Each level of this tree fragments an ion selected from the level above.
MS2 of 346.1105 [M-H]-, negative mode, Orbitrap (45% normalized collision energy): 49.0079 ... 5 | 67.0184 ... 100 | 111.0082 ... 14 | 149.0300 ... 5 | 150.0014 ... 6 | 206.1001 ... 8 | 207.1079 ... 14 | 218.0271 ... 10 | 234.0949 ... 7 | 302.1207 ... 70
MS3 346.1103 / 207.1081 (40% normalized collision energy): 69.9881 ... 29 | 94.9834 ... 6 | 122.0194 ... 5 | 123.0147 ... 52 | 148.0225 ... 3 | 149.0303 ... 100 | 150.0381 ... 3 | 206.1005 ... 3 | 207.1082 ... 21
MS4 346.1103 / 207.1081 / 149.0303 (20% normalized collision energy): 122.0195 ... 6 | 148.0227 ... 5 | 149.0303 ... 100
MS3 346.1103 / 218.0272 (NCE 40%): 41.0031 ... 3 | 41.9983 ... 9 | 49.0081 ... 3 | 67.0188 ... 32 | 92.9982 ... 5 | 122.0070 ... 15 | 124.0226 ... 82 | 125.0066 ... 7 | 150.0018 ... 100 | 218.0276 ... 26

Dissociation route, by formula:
C18H20NO4S-, minus C6H3O4 gives C12H17NS-, minus C4H10 gives C8H7NS-
C18H20NO4S-, minus C7H12O2 gives C11H8NO2S-
- Give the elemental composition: C18H21NO4S
- Structure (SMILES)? CC(C)(C)C1CCc2c(sc(NC(=O)c3ccco3)c2C(=O)O)C1
- Can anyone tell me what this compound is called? CaCCinh-A01
